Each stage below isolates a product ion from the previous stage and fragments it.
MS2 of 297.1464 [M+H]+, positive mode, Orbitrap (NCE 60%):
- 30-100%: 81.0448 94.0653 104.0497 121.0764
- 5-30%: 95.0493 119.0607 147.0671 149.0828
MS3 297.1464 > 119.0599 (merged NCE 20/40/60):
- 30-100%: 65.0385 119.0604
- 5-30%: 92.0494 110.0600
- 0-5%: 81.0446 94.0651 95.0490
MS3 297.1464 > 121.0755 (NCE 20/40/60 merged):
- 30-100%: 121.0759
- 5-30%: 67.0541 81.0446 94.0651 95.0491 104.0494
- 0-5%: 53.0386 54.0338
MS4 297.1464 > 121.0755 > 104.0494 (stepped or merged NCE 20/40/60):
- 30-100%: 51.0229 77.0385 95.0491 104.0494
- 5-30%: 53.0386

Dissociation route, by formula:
C15H17N6O+ -(C8H10N4O)-> C7H7N2+
C15H17N6O+ -(C8H8N4O)-> C7H9N2+ -(H3N)-> C7H6N+
FORMULA: C15H16N6O
SMILES: C(=O)(Nc1cnc2n[nH]c(C)c2c1)C1CCn2cncc2C1
